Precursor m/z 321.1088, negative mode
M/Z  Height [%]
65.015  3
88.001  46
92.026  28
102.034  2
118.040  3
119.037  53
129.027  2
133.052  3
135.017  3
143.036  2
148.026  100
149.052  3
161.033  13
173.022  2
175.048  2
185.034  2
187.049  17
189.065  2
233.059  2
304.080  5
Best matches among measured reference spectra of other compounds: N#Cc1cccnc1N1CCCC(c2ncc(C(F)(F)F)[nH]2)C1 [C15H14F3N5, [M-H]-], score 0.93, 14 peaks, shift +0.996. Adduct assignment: [M-H]-. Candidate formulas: C14H13F3N6 (+2.2 ppm), C9H22ClF2N4O2P (+7.4 ppm), C9H20F2N2O8 (-8.4 ppm), C13H20F6S (-9.0 ppm), C7H18F3N6O3P (+9.5 ppm); 62 CHNOPSFCl formulas within 10 ppm. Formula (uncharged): C14H13F3N6. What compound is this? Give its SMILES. N#Cc1nccnc1N1CCCC(c2ncc(C(F)(F)F)[nH]2)C1. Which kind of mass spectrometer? Bruker timsTOF Pro 2. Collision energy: 60 eV. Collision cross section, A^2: 166.8.
